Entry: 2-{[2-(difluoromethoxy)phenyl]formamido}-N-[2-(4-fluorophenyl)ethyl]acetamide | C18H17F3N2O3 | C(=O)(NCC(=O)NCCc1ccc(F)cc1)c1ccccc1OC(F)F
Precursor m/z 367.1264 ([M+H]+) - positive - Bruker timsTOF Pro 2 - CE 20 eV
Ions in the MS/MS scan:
DOMINANT (over 30%): [123.0610 140.0876 171.0260 200.0527 228.0475]
INTERMEDIATE (5 to 30%): [180.0830 327.1140]
MINOR (up to 5%): [367.1261]
Ion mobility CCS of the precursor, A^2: 178.6
